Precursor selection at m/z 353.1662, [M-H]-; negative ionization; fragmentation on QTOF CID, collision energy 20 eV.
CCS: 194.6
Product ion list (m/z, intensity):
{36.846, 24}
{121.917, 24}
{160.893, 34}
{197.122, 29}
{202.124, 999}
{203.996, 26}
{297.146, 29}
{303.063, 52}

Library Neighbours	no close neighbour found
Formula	C21H23FN2O2
Fragments	202.124 C13H16NO-
Smiles	CC(=O)N1CCC(C(=O)NCc2ccc(F)cc2)(c2ccccc2)CC1
Name	1-acetyl-N-[(4-fluorophenyl)methyl]-4-phenylpiperidine-4-carboxamide
